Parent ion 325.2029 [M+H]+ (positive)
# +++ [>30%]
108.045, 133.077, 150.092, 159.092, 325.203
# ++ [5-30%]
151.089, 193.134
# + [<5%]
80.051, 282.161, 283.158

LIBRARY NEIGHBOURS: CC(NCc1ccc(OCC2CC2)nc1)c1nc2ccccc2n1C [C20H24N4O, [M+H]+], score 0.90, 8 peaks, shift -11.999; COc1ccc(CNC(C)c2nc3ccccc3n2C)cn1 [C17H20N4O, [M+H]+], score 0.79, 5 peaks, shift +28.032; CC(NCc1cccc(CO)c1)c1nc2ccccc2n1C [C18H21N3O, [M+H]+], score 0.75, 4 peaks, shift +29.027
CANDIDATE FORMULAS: C19H24N4O (+1.9 ppm), C18H29ClN2O (-3.8 ppm), C15H30ClFN2O2 (-7.3 ppm), C17H34Cl2O (-9.4 ppm); 24 CHNOPSFCl formulas within 10 ppm
FORMULA: C19H24N4O
FRAGMENTS: 159.092 C10H11N2+; 151.089 C8H11N2O+; 150.092 C9H12NO+; 133.077 C8H9N2+; 108.045 C6H6NO+
SMILES: CC(C)Oc1ccc(CNC(C)c2nc3ccccc3n2C)cn1
INSTRUMENT: Bruker timsTOF Pro 2
COLLISION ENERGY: 20 eV
CCS: 173.3
